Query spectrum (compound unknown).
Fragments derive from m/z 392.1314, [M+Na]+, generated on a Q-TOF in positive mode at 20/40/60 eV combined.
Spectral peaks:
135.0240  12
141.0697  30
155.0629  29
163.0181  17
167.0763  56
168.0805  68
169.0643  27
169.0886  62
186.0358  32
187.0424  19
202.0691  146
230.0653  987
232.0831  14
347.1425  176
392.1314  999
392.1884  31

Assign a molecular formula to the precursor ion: C16H18F3N5NaO2+. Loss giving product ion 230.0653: C8H9F3. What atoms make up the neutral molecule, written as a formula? C16H18F3N5O2. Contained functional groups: amide, benzene ring, trifluoromethyl. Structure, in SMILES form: O=C(Cn1nnn(-c2ccccc2)c1=O)NC1CCC(C(F)(F)F)CC1.
